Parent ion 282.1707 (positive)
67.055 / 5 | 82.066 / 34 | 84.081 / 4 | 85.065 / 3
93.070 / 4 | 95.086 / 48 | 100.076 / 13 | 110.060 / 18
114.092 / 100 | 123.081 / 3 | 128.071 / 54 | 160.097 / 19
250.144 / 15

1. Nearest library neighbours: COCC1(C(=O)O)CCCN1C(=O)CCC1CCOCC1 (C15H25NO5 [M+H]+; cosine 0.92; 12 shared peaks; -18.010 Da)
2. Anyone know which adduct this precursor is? [M+H]+
3. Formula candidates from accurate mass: C12H24FNO5 (-1.5 ppm), C16H19N5 (-2.2 ppm), C15H23NO4 (+2.5 ppm), C13H28FNS2 (-4.6 ppm); 13 CHNOPSFCl formulas within 10 ppm
4. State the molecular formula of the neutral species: C15H23NO4
5. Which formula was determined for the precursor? C15H24NO4+
6. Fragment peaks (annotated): 250.144 C14H20NO3+, 160.097 C7H14NO3+, 128.071 C6H10NO2+, 114.092 C6H12NO+, 110.060 C6H8NO+, 100.076 C5H10NO+, 95.086 C7H11+, 82.066 C5H8N+
7. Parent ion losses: CH4O (methanol) to 250.144
8. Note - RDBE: 5
9. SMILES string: COCC1(C(=O)O)CCCN1C(=O)CC1=CCCCC1
10. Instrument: Bruker timsTOF Pro 2
11. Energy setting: 40 eV
12. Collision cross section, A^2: 164.3
